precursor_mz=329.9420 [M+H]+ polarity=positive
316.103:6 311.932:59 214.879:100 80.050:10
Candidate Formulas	C9H9Cl2NO4S2 (-0.9 ppm), C11H2F2NO5PS (-3.7 ppm), C9HF5NO3PS (+3.7 ppm), C13ClF4NOS (+6.7 ppm), C11H5ClNO5PS (+9.9 ppm); 41 CHNOPSFCl formulas within 10 ppm
Formula	C9H9Cl2NO4S2
Smiles	O=C(O)C1CC(NS(=O)(=O)c2cc(Cl)sc2Cl)C1
Instrument	Bruker timsTOF Pro 2
Collision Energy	20 eV
Ccs	162.9
